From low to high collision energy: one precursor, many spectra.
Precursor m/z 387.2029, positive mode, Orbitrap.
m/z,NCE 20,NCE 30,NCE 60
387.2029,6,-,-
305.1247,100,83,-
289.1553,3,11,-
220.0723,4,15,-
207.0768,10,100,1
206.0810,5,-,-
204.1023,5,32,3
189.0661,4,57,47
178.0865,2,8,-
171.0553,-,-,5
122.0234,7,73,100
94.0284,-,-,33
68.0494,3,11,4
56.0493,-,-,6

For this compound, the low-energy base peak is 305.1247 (C14H17N4O4+) and the high-energy base peak is 122.0234 (C6H4NO2+).
Adduct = [M+H]+
Fragments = 305.1247 C14H17N4O4+; 289.1553 C16H21N2O3+; 207.0768 C10H11N2O3+; 204.1023 C12H14NO2+; 189.0661 C10H9N2O2+; 122.0234 C6H4NO2+; 94.0284 C5H4NO+; 68.0494 C4H6N+
Formula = C20H26N4O4
Smiles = CCc1nnc(C2CC(O)CN2C(=O)c2ccnc(OC3CCCCC3)c2)o1
